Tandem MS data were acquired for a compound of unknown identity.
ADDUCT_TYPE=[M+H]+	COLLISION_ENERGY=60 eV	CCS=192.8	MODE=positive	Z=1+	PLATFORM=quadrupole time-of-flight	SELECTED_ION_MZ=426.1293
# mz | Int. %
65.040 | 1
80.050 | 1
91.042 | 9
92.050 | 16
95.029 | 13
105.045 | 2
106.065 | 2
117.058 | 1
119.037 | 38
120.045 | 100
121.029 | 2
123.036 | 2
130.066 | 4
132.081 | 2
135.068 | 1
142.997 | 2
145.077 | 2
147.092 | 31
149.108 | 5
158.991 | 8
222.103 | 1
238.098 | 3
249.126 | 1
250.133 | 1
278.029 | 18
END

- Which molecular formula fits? C22H20FN3O3S
- Propose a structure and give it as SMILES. O=C(c1ccc(NS(=O)(=O)c2ccc(F)cc2)cc1)N1CCCC1c1cccnc1
